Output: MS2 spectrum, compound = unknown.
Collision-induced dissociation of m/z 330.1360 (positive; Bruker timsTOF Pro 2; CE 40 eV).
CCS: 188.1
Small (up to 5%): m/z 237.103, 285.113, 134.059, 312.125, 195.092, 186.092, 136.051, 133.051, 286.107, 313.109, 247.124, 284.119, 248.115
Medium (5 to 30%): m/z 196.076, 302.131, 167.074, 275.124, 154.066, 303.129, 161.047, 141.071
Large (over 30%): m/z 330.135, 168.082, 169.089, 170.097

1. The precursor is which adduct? [M+H]+
2. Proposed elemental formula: C19H15N5O
3. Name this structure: 5-(4-methylphenyl)-N-{1H-pyrazolo[3,4-b]pyridin-5-yl}pyridine-3-carboxamide
4. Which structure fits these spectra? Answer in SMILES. Cc1ccc(-c2cncc(C(=O)Nc3cnc4[nH]ncc4c3)c2)cc1
